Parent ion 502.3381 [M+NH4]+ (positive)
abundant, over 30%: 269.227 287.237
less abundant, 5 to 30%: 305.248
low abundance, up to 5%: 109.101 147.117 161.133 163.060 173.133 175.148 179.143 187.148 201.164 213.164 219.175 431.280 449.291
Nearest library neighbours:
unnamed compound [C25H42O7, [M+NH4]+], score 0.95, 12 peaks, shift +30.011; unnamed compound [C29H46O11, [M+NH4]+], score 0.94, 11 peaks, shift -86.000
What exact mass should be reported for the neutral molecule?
484.3036
Identify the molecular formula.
C26H44O8
Identify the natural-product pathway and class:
Terpenoids / Diterpenoids
Top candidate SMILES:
C=C1C(OC2OC(CO)C(O)C(O)C2O)CC2C(C)(C)C(O)CCC2(C)C1CCC(C)=CCO
List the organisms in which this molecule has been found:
Acanthospermum hispidum
Instrument:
Orbitrap ID-X
CE:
NCE 20
